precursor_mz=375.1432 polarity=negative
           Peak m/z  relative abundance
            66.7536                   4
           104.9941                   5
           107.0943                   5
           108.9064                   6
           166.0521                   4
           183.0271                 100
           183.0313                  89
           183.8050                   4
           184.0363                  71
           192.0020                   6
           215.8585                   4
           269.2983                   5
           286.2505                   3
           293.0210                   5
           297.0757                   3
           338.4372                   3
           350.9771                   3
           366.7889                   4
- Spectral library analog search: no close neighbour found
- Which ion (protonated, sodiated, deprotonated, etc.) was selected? [M-H]-
- Determine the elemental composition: C19H19F3N4O
- Structure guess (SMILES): Cc1nn(C)cc1C1CCCN1C(=O)c1cc2ccc(C(F)(F)F)cc2[nH]1
- Putative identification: 2-[2-(1,3-dimethyl-1H-pyrazol-4-yl)pyrrolidine-1-carbonyl]-6-(trifluoromethyl)-1H-indole
- MS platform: Bruker timsTOF Pro 2
- Collision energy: 60 eV
- Collision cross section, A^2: 196.9
